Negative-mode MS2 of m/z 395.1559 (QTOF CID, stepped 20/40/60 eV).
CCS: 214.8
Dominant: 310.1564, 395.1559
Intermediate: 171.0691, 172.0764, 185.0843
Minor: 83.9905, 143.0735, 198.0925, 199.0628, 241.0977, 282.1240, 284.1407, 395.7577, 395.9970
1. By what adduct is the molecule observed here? [M-H]-
2. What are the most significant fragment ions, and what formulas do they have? 310.1564 C18H20N3O2-, 241.0977 C14H13N2O2-, 172.0764 C11H10NO-
3. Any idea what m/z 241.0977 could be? C14H13N2O2-
4. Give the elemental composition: C21H24N4O2S
5. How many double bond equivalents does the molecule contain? 12
6. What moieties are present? amide; phenol; tertiary amine; benzene ring; pyridine; piperazine; thiazole
7. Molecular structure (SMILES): Cc1cc(C)c2ncc(C(=O)N3CCN(C(C)c4nccs4)CC3)c(O)c2c1
8. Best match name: 6,8-dimethyl-3-{4-[1-(1,3-thiazol-2-yl)ethyl]piperazine-1-carbonyl}quinolin-4-ol
